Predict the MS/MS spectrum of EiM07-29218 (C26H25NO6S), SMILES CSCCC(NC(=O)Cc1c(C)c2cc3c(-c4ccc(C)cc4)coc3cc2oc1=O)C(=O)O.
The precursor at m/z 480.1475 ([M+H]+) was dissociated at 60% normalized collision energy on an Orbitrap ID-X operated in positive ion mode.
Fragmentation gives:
Intense [over 30%]: m/z 275.1068,303.1017
Moderate [5 to 30%]: m/z 204.0936,216.0936,247.1118
Faint [up to 5%]: m/z 215.0857,219.1170
